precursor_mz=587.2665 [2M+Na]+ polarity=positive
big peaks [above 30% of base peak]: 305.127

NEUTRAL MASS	282.1380
FORMULA	C14H19FN2O3
PRECURSOR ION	C28H38F2N4NaO6+
INSTRUMENT	Bruker timsTOF Pro 2
COLLISION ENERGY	20 eV
CCS	243.2
